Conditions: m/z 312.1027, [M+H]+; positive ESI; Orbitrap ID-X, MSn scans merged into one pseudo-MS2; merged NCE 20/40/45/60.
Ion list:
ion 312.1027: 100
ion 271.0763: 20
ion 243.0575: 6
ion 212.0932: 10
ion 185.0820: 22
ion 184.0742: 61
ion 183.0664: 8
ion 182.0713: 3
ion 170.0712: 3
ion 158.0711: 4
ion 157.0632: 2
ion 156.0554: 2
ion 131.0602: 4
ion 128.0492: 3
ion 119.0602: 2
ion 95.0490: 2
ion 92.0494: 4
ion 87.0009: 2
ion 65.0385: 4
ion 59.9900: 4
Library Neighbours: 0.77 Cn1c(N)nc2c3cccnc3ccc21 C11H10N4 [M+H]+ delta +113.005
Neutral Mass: 311.0953
Formula: C14H13N7S
Precursor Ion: C14H14N7S+
Fragments: 271.0763 C12H11N6S+; 243.0575 C11H9N5S+; 158.0711 C9H8N3+; 128.0492 C9H6N+
Smiles: CC1=Nn2c(nnc2-c2cnn(-c3ccccc3)c2N)SC1
